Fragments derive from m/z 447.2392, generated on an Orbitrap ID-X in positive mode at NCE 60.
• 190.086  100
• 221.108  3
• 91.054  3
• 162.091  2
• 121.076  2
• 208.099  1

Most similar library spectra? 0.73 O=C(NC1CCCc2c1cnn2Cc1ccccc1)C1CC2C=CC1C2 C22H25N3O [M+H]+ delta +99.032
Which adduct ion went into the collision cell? [M+H]+
Formula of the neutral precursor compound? C26H30N4O3
Q: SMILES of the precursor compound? C1CN(C(=O)c2ccc(N3CCOCC3)cc2)CCC1Cn1c(C)nc2ccccc2c1=O
